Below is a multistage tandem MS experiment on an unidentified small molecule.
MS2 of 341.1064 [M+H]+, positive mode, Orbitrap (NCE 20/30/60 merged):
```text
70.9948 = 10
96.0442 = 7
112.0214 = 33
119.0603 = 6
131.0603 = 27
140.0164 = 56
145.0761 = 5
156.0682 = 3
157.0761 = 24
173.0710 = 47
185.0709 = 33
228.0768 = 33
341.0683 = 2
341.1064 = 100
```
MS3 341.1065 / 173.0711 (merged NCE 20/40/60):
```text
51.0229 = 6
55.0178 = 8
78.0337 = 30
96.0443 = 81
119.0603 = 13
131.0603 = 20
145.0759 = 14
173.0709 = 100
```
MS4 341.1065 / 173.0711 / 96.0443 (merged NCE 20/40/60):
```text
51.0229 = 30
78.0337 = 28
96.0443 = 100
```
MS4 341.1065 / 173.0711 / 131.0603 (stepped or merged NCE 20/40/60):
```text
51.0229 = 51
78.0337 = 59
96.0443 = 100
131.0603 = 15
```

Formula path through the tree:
C17H17N4O2S+, minus C7H8N2OS gives C10H9N2O+, minus C2H2O gives C8H7N2+
FORMULA	C17H16N4O2S
SMILES	Cc1nc(C)c(C(=O)N2CCc3nc4ccccn4c(=O)c3C2)s1
